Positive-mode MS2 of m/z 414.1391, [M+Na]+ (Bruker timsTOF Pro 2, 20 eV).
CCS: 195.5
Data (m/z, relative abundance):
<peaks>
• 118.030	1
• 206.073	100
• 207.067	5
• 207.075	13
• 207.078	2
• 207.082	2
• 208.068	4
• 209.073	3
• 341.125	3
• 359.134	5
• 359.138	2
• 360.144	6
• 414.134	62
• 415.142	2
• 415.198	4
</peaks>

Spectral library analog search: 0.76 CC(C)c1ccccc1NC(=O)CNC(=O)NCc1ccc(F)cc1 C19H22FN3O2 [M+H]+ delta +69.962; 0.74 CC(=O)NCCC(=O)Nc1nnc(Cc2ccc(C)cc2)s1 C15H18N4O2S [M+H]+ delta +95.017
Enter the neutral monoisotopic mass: 391.1501
Formula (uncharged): C18H25N5OS2
What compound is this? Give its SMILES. CCC1CCc2nc(NC(=O)N3CCCN(c4nccs4)CC3)sc2C1
